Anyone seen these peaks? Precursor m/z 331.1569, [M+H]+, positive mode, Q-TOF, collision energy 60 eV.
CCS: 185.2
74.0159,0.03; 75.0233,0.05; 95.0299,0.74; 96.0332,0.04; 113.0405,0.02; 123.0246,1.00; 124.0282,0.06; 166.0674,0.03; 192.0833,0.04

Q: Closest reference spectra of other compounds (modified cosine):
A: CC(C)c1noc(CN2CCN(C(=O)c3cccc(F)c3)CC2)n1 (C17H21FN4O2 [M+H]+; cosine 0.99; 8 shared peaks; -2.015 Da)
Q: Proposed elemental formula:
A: C17H19FN4O2
Q: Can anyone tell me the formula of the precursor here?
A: C17H20FN4O2+
Q: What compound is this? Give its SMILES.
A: O=C(c1cccc(F)c1)N1CCN(Cc2nc(C3CC3)no2)CC1
